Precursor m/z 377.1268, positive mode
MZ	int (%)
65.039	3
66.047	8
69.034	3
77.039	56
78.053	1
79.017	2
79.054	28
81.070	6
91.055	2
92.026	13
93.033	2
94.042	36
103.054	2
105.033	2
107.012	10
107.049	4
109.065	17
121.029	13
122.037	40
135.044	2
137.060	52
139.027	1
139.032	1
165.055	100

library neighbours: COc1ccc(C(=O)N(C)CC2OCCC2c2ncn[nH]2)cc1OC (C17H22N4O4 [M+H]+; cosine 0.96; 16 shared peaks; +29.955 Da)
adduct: [M+H]+
candidate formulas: C19H21ClN2O4 (+1.4 ppm), C16H18FN6O2P (-4.7 ppm), C14H21FN4O5S (-5.7 ppm), C13H28O8S2 (-8.1 ppm); 131 CHNOPSFCl formulas within 10 ppm
formula: C19H21ClN2O4
fragments: 165.055 C9H9O3+, 137.060 C8H9O2+, 77.039 C6H5+
smiles: COc1ccc(C(=O)NCC(=O)NCc2cc(Cl)ccc2C)cc1OC
name: N-[(5-chloro-2-methylphenyl)methyl]-2-[(3,4-dimethoxyphenyl)formamido]acetamide
instrument: Bruker timsTOF Pro 2
collision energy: 60 eV
ccs: 200.1
